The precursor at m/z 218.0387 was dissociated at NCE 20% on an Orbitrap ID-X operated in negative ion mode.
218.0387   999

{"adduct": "[M-H]-", "formula": "C10H9N3OS", "precursor_ion": "C10H8N3OS-", "smiles": "CSc1nc(=O)c(-c2ccccc2)n[nH]1"}
